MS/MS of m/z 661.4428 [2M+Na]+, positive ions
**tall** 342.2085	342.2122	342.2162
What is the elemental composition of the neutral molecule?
C18H29N3O2
The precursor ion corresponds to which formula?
C36H58N6NaO4+
Fragment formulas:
342.2162 C18H29N3NaO2+
Instrument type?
Bruker timsTOF Pro 2
Energy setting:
40 eV
CCS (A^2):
254.2
